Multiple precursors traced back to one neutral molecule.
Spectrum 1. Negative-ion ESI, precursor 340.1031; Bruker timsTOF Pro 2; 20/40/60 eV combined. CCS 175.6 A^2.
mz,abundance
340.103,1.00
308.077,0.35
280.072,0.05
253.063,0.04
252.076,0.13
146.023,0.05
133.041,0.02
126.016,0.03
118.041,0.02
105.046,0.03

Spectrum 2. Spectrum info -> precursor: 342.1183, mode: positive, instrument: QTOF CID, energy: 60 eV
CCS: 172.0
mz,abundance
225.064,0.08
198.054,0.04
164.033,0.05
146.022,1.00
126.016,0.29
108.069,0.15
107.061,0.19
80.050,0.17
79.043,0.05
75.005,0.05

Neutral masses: 341.1104 from 340.1031 as [M-H]-, 341.1110 from 342.1183 as [M+H]+.
Question: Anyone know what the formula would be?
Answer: C14H14F3N5O2
Question: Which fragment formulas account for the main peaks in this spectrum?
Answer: from the [M+H]+ precursor, 225.064 C11H8F3N2+, 146.022 C6H3F3N+, 126.016 C6H2F2N+, 107.061 C6H7N2+
Question: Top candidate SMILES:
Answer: COC1CN(C(=O)c2ccc(C(F)(F)F)cn2)CC1c1c[nH]nn1
